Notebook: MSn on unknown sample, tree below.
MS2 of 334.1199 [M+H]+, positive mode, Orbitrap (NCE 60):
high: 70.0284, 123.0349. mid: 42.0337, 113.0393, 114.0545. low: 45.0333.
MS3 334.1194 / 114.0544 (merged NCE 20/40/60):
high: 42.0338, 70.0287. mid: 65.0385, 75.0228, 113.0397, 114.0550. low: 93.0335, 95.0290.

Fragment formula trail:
C16H17FN3O4+, minus C11H9FN2O2 gives C5H8NO2+
1. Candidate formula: C16H16FN3O4
2. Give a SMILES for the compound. COc1cc(=O)n(-c2ccc(F)cc2)nc1C(=O)N1CCOCC1
